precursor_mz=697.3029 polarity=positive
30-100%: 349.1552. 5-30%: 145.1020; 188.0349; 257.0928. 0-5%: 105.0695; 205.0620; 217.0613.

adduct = [2M+H]+
formula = C21H20N2O3
fragments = 349.1552 C21H21N2O3+, 257.0928 C14H13N2O3+, 188.0349 C10H6NO3+, 145.1020 C11H13+
smiles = Cc1ccc(C2CCCN2C(=O)c2ccc3c(c2)C(=O)N(C)C3=O)cc1
instrument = Bruker timsTOF Pro 2
collision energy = 40 eV
ccs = 252.3
